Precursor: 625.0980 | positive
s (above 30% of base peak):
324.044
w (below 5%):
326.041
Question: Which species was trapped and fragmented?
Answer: [2M+Na]+
Question: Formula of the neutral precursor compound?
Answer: C13H16ClNO3S
Question: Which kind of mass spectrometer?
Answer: Bruker timsTOF Pro 2
Question: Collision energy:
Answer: stepped 20/40/60 eV
Question: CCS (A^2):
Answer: 230.0
